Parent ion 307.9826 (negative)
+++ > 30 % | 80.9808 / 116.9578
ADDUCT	[M-H]-
CANDIDATE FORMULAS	C10H12ClNO4S2 (+0.8 ppm), C11H8ClN5S2 (-3.5 ppm), C11H5ClFN5OS (+3.7 ppm), C12H3F3N3O2P (-5.2 ppm); 65 CHNOPSFCl formulas within 10 ppm
FORMULA	C10H12ClNO4S2
RDBE	5
SMILES	O=C(O)CN(CC1CC1)S(=O)(=O)c1ccc(Cl)s1
INSTRUMENT	Bruker timsTOF Pro 2
COLLISION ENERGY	60 eV
CCS	164.2
